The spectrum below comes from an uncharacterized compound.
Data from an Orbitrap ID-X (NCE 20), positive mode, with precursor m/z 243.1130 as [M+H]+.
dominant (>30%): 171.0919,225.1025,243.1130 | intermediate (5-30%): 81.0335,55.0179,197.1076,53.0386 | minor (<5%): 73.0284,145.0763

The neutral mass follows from [M+H]+ as 243.1130 - 1.0073 = 242.1057 Da.
Entry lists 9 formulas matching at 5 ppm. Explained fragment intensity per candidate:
C6H16ClFN6O -0.4 ppm, 29%
C14H14N2O2 +0.8 ppm, 100%
C7H14N8S -2.0 ppm, 3%
C11H15FN2O3 -3.9 ppm, 19%
C9H15ClN6 +4.3 ppm, 3%
Peak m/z 197.1076 is consistent with C13H13N2+, a subformula of C14H14N2O2 but not of C6H16ClFN6O.
Of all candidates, C14H14N2O2 explains the product ions best (+0.8 ppm, RDBE 9).
Reading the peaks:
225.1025 C14H13N2O+, loss of water (H2O)
197.1076 C13H13N2+, loss of formic acid (or H2O + CO) (CH2O2)
171.0919 C11H11N2+, loss of C3H4O2
145.0763 C9H9N2+, loss of C5H6O2
81.0335 C5H5O+, loss of C9H10N2O
73.0284 C3H5O2+, loss of C11H10N2
55.0179 C3H3O+, loss of C11H12N2O
53.0386 C4H5+, loss of C10H10N2O2
Formula C14H14N2O2 - structure O=C(O)C1CCC1n1cc(-c2ccccc2)cn1.
